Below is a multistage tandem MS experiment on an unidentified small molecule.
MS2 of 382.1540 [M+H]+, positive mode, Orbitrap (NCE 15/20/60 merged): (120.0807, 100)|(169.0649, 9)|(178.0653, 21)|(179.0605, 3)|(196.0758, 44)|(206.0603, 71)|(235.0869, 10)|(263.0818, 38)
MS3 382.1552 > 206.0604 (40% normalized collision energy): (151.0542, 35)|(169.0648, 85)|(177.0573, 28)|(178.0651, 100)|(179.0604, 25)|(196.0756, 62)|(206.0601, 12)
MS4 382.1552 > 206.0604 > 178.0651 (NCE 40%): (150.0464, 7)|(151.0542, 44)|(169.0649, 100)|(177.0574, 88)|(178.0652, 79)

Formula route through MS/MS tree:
C24H20N3O2+ -(C10H12N2O)-> C14H8NO+ -(CO)-> C13H8N+
Q: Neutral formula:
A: C24H19N3O2
Q: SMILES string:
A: N#Cc1ccccc1-c1ccccc1C(=O)NCC(=O)N1CCc2ccccc21
Q: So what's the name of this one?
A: 2'-cyano-N-[2-(2,3-dihydro-1H-indol-1-yl)-2-oxoethyl]-[1,1'-biphenyl]-2-carboxamide
